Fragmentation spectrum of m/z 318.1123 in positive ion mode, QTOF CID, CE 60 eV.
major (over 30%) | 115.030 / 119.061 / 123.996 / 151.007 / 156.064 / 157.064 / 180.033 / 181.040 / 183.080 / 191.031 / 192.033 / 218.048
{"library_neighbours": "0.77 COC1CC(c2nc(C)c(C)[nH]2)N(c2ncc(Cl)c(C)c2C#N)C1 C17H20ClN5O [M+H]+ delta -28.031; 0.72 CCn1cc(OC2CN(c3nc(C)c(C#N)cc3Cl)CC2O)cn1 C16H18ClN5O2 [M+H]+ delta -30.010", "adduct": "[M+H]+", "formula": "C15H16ClN5O", "groups": "methoxy, nitrile, pyridine, pyrrolidine, imidazole, aryl chloride", "name": "5-chloro-2-[(4R)-2-(1H-imidazol-2-yl)-4-methoxypyrrolidin-1-yl]-4-methylpyridine-3-carbonitrile", "smiles": "COC1CC(c2ncc[nH]2)N(c2ncc(Cl)c(C)c2C#N)C1"}
